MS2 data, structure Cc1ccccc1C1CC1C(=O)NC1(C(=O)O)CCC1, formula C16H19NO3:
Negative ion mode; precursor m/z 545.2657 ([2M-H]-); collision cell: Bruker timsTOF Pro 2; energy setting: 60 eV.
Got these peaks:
major (> 30 %) at m/z 200.1078 [C13H14NO-] 272.1284 [C16H18NO3-].
moderate (5–30 %) at m/z 157.0652 [C11H9O-] 228.1386 [C15H18NO-] 244.0964 [C14H14NO3-].
minor (≤ 5 %) at m/z 114.0533 131.0882 158.0956 [C11H12N-].
